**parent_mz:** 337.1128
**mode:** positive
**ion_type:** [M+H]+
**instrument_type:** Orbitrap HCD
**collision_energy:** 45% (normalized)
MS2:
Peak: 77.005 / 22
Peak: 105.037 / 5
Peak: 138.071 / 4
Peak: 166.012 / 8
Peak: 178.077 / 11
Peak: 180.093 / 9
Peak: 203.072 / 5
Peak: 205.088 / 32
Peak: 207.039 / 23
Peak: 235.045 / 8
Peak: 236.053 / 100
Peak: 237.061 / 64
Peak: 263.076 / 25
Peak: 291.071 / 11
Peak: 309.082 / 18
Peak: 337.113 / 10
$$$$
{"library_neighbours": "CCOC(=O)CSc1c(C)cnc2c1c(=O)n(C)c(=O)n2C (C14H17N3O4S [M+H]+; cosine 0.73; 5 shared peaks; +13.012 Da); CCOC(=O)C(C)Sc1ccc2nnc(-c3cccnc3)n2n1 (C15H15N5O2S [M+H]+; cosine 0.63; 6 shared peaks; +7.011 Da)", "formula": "C15H17FN4O2S", "neutral_losses": "C2H4 (ethylene) to 309.082", "smiles": "CCOC(=O)C(C)Sc1nnc2n1CCN2c1ccc(F)cc1"}
